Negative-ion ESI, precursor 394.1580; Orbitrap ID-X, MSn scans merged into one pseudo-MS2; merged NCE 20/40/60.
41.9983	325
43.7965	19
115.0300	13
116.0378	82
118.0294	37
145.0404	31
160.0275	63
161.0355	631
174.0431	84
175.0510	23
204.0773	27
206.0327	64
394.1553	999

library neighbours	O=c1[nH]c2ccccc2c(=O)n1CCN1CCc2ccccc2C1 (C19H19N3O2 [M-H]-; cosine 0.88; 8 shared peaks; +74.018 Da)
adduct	[M-H]-
formula	C22H22FN3O3
fragments	174.0431 C9H6N2O2-; 161.0355 C8H5N2O2-; 160.0275 C8H4N2O2-; 116.0378 C7H4N2-; 41.9983 CNO-
diagnostic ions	41.9983 = cyanate
name	Ketanserin
smiles	c1cc(F)ccc1C(=O)C1CCN(CCn2c(=O)[nH]c3ccccc3c2=O)CC1
